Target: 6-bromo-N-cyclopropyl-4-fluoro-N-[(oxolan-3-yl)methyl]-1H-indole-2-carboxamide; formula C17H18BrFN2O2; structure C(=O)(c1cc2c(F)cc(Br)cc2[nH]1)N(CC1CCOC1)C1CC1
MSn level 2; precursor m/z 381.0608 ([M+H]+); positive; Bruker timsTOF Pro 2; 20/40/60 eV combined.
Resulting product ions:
over 30%:
72.0811; 142.1230; 184.9401; 211.9511; 239.9462; 381.0615
5 to 30%:
83.0495
up to 5%:
70.0657; 161.0270; 225.9662
